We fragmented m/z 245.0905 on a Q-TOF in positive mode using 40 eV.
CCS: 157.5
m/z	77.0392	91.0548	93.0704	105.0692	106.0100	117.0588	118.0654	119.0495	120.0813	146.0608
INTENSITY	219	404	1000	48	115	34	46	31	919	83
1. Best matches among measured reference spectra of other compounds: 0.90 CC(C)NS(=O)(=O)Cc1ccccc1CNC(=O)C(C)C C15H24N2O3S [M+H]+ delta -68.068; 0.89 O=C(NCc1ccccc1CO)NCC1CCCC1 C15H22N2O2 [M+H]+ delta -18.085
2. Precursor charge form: [M+H-CH3OH]+
3. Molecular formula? C12H15F3N2O2
4. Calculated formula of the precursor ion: C11H12F3N2O+
5. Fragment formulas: 146.0608 C9H8NO+, 120.0813 C8H10N+, 106.0100 C3H2F2NO+, 105.0692 C8H9+, 93.0704 C7H9+
6. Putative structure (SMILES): COCc1ccccc1CNC(=O)NCC(F)(F)F
